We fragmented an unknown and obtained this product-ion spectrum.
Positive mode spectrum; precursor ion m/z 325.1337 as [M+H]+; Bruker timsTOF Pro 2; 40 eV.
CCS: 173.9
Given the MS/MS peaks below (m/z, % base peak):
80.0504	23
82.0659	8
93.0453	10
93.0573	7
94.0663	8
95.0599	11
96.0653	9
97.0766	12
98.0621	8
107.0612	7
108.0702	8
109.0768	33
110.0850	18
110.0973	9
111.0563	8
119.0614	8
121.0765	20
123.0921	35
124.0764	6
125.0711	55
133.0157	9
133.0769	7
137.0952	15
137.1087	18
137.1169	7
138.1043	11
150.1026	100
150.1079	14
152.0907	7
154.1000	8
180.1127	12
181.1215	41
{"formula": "C14H20N4O3S", "smiles": "CCn1cc(C2CN(S(=O)(=O)CC3(C#N)CC3)CCO2)cn1", "name": "1-({[2-(1-ethyl-1H-pyrazol-4-yl)morpholin-4-yl]sulfonyl}methyl)cyclopropane-1-carbonitrile"}
